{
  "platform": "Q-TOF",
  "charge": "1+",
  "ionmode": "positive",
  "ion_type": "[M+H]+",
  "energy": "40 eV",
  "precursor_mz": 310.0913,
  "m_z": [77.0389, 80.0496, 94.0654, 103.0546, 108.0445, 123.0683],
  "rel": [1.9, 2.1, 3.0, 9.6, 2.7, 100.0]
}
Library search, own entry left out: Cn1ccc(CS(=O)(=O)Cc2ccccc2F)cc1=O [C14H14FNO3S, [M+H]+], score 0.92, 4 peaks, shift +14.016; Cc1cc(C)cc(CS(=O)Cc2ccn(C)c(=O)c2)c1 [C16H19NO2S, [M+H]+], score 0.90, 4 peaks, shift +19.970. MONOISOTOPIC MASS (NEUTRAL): 309.0835. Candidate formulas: C15H16FNO3S (+1.7 ppm), C11H15F3N3O2P (-4.4 ppm), C10H17ClFN5OS (+4.5 ppm), C10H16F5NO2S (+5.9 ppm); 46 CHNOPSFCl formulas within 10 ppm. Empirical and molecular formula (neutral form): C15H16FNO3S. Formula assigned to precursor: C15H17FNO3S+. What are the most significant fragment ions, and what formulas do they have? 123.0683 C7H9NO+; 103.0546 C8H7+; 94.0654 C6H8N+. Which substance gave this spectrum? 4-{[1-(2-fluorophenyl)ethanesulfonyl]methyl}-1-methyl-1,2-dihydropyridin-2-one. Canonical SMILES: CC(c1ccccc1F)S(=O)(=O)Cc1ccn(C)c(=O)c1.
